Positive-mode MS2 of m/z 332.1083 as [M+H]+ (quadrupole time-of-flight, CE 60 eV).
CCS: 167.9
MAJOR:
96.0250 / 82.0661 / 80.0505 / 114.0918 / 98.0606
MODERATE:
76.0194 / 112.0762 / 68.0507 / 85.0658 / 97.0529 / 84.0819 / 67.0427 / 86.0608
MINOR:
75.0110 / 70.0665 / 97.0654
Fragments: 114.0918 C6H12NO+, 96.0250 C5H3FN+, 82.0661 C5H8N+
Formula: C13H18FN3O4S
Groups: amide, methoxy, sulfonamide, pyridine, pyrrolidine, aryl fluoride
Smiles: CNC(=O)C1(COC)CCCN1S(=O)(=O)c1cncc(F)c1
